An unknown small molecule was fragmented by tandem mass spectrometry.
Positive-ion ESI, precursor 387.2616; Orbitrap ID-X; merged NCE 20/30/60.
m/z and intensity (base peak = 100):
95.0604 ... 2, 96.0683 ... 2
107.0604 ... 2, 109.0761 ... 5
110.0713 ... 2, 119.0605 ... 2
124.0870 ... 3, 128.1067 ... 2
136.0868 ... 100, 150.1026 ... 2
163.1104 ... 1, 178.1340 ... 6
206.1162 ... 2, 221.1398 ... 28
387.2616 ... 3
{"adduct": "[M+H]+", "neutral_mass": "386.2543", "precursor_ion": "C19H31N8O+", "fragments": "221.1398 C11H17N4O+; 178.1340 C10H16N3+; 136.0868 C7H10N3+; 109.0761 C6H9N2+", "formula": "C19H30N8O", "rdbe": "9", "groups": "aniline nitrogen, urea, piperidine, pyrazole, pyrimidine", "smiles": "Cc1cc(N2CCCC(NC(=O)N(C)Cc3cnc(N(C)C)nc3)C2)n(C)n1"}
